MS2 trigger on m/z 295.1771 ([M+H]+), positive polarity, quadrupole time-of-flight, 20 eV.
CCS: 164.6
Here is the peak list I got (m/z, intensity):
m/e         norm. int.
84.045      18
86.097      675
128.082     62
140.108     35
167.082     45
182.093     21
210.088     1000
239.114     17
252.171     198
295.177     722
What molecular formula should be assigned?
C14H22N4O3
SMILES:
CC(C)CN1CC(C(=O)N(C)CCc2ncon2)CC1=O
